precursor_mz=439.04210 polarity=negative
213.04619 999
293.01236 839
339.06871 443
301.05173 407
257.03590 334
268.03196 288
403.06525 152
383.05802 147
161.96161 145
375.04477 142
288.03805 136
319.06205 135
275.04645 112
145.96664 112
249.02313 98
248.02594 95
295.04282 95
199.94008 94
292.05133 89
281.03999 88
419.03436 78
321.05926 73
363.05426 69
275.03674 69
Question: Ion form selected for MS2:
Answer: [M-H]-
Question: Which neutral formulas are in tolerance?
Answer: C15H17N6O4PS2 (+0.8 ppm), C18H12ClF3N4O4 (-1.2 ppm), C22H18ClN2O2PS (-4.9 ppm), C16H17ClF3N2O5P (-5.0 ppm); 186 CHNOPSFCl formulas within 5 ppm
Question: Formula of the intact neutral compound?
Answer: C18H12ClF3N4O4
Question: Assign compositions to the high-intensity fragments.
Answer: 419.03436 C18H10ClF2N4O4-, 403.06525 C18H10F3N4O4-, 383.05802 C18H9F2N4O4-, 375.04477 C17H10ClF2N4O2-, 339.06871 C17H9F2N4O2-
Question: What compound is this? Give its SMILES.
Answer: Nc1nc(-n2cc(C(=O)O)c(=O)c3cc(F)c(N4CC(O)C4)c(Cl)c32)c(F)cc1F
Question: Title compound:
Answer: Delafloxacin
Question: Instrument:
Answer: Orbitrap ID-X
Question: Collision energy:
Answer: NCE 15/20/60 merged
